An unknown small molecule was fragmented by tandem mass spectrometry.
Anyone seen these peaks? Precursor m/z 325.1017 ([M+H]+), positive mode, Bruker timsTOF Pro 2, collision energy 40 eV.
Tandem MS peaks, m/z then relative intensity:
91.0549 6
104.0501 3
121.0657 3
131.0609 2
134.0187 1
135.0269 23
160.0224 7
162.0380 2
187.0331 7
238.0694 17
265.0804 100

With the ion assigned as [M+H]+, the free molecule has mass 325.1017 - 1.0073 = 324.0944.
Mass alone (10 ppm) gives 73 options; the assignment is C18H16N2O2S, error +3.6 ppm, RDBE 12.
Can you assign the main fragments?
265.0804 C16H13N2S+, loss of C2H4O2
187.0331 C10H7N2S+, loss of C8H10O2
160.0224 C9H6NS+, loss of C9H11NO2
91.0549 C7H7+, loss of C11H10N2O2S; benzyl/tropylium
Bond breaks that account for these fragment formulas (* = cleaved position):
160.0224 *c1nc(-c2ccccc2)cs1
91.0549 *C(*)c1ccccc1
Result: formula C18H16N2O2S, SMILES COC(C(=O)Nc1nc(-c2ccccc2)cs1)c1ccccc1
Stereo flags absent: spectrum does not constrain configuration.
